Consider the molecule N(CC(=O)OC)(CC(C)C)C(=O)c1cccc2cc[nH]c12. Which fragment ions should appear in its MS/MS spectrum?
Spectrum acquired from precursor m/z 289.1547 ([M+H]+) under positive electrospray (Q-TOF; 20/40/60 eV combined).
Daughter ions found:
89.039 : 12 / 116.050 : 68 (C8H6N+) / 144.045 : 100 (C9H6NO+)
